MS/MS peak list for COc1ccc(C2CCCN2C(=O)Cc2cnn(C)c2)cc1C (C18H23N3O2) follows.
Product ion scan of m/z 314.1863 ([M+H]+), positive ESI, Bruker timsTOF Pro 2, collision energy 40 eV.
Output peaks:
+++ (>30%): 70.0652 [C4H8N+], 95.0608 [C5H7N2+], 105.0703 [C8H9+], 123.0556 [C6H7N2O+], 160.0886 [C9H10N3+], 175.1122 [C12H15O+]
++ (5-30%): 91.0547 [C7H7+], 117.0703 [C9H9+], 119.0857 [C9H11+], 121.0651 [C8H9O+], 128.0618 [C10H8+], 129.0692 [C10H9+], 133.0653 [C9H9O+], 135.0807 [C9H11O+], 143.0859 [C11H11+], 144.0937 [C11H12+], 145.0653 [C10H9O+], 145.1015 [C11H13+], 147.0804 [C10H11O+], 159.0811 [C11H11O+]
CCS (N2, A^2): 179.6
